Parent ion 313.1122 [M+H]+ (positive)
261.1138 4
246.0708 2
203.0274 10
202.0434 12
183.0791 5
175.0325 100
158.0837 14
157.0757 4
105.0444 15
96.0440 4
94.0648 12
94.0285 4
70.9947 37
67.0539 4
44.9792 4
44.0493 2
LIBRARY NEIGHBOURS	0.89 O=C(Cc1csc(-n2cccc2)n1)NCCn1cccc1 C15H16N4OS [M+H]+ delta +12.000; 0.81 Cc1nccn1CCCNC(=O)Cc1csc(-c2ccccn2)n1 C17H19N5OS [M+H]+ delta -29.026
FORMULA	C16H16N4OS
FRAGMENTS	203.0274 C10H7N2OS+, 202.0434 C10H8N3S+, 175.0325 C9H7N2S+, 94.0648 C6H8N+
SMILES	c1cccnc1-c1nc(CC(=O)NCCn2cccc2)cs1
INSTRUMENT	Orbitrap ID-X
COLLISION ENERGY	NCE 60
